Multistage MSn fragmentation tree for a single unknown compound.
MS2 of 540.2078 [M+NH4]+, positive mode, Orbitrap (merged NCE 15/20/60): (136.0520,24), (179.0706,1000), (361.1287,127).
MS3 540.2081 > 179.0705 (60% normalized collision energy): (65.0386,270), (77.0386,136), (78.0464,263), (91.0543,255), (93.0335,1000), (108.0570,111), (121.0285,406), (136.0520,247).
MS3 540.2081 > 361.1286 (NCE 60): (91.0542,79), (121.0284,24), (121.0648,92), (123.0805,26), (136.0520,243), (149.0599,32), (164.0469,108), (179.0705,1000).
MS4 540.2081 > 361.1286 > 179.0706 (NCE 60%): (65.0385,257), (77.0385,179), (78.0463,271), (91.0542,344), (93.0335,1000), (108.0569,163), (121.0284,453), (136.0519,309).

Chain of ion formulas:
C25H34NO12+ -(C15H23NO9)-> C10H11O3+
C25H34NO12+ -(C6H13NO5)-> C19H21O7+ -(C9H10O4)-> C10H11O3+
1. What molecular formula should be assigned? C25H30O12
2. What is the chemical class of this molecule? Phenylpropanoids and polyketides / Tannins
3. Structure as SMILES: COC(=O)c1c(C)cc(OC(=O)c2c(C)cc(OC)cc2OC)cc1OC1OC(CO)C(O)C(O)C1O
